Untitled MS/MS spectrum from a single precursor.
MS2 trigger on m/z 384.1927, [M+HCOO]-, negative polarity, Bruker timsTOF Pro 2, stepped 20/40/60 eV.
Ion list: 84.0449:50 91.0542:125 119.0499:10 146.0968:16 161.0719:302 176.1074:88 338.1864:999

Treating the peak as [M+HCOO]- leaves a neutral of 384.1927 - 44.9982 = 339.1945 Da.
Of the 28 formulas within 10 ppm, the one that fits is C20H25N3O2 (-0.5 ppm, RDBE 10).
Candidate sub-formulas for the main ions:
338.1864 C20H24N3O2-, loss of formic acid from the adduct (CH2O2)
176.1074 C11H14NO-, loss of C10H12N2O3
161.0719 C9H9N2O-, loss of C12H17NO3
91.0542 C7H7-, loss of C14H19N3O4
84.0449 C4H6NO-, loss of C17H20N2O3
Pieces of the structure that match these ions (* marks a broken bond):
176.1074 *N1CCOC(Cc2ccccc2)C1
161.0719 *C(=O)NC(CC)c1ccncc1
91.0542 *Cc1ccccc1
With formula C20H25N3O2, the structure that explains the spectrum is CCC(NC(=O)N1CCOC(Cc2ccccc2)C1)c1ccncc1.
Can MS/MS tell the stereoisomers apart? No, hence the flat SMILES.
